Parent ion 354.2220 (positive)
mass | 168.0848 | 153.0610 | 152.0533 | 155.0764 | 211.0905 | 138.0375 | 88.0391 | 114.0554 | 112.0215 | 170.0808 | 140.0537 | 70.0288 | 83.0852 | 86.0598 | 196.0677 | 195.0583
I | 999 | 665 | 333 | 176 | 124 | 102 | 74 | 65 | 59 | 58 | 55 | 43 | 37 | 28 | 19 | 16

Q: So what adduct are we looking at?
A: [M+H]+
Q: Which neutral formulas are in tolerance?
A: C26H27N (+1.1 ppm), C18H28F5N (+1.5 ppm), C18H31N3O2S (+2.9 ppm); 29 CHNOPSFCl formulas within 10 ppm
Q: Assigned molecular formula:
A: C18H31N3O2S
Q: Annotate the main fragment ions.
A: 211.0905 C10H15N2OS+; 168.0848 C9H14NS+; 155.0764 C8H13NS+; 153.0610 C8H11NS+; 152.0533 C8H10NS+; 138.0375 C7H8NS+; 114.0554 C5H8NO2+; 88.0391 C3H6NO2+
Q: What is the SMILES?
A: C(C)(C)CC1COCCN1C(=O)NCCc1nc(C(C)(C)C)cs1
Q: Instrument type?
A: Bruker timsTOF Pro 2
Q: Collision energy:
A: 60 eV
Q: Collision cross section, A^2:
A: 189.0
